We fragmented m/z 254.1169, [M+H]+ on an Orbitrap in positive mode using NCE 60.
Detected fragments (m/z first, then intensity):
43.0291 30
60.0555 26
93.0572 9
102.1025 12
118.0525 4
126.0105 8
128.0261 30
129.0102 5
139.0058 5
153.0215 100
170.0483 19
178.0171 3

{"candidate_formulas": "C11H16ClN5 (+0.8 ppm), C6H13F2N7O2 (-1.0 ppm), C16H15NO2 (-2.6 ppm), C7H17FN5O2P (-3.0 ppm), C9H12FN7O (+3.5 ppm); 8 CHNOPSFCl formulas within 5 ppm", "formula": "C11H16ClN5", "fragments": "170.0483 C7H9ClN3+, 153.0215 C7H6ClN2+, 128.0261 C6H7ClN+, 60.0555 CH6N3+, 43.0291 CH3N2+", "class": "Guanidines", "groups": "aniline nitrogen, guanidine, benzene ring, aryl chloride", "smiles": "CC(C)N=C(N)N=C(N)Nc1ccc(Cl)cc1", "name": "chlorguanide"}
